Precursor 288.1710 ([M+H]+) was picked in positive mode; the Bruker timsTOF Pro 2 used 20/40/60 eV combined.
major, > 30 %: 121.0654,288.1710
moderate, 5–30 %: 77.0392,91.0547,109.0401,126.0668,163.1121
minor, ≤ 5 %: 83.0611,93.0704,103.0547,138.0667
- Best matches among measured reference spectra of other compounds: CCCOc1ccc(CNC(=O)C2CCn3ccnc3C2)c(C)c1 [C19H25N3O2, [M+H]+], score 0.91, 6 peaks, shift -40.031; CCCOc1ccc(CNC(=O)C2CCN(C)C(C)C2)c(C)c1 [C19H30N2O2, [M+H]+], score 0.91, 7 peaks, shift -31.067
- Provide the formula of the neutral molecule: C16H21N3O2
- Molecular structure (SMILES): CCCOc1ccc(CNC(=O)c2ccnn2C)c(C)c1
